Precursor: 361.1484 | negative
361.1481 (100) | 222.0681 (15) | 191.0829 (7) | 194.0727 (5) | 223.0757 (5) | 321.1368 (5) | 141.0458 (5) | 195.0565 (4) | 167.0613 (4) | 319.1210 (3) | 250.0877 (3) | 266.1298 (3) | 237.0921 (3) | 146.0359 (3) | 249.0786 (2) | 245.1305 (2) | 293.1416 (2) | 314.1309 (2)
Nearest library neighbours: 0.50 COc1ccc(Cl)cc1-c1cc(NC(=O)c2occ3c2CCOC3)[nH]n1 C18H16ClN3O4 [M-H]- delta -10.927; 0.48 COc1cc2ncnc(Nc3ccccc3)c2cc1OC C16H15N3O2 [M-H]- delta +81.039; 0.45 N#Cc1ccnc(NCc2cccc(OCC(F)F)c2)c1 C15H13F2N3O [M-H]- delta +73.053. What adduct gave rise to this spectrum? [M-H]-. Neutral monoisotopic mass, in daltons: 362.1554. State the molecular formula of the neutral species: C18H20F2N4O2. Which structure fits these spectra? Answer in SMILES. O=C(Nc1cnn(-c2ccccc2)c1C(F)F)C1CN(C2CCOC2)C1. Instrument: Bruker timsTOF Pro 2. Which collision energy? 20/40/60 eV combined. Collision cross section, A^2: 191.5.
